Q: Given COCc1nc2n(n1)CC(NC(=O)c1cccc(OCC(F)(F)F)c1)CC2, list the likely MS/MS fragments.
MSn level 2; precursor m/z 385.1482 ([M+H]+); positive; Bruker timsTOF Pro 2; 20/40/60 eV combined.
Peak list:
S > 30 % at m/z 134.072 / 353.123 / 385.148.
M 5–30 % at m/z 203.033.
W ≤ 5 % at m/z 77.039 / 175.038 / 284.089.
Ion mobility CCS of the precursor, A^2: 193.3
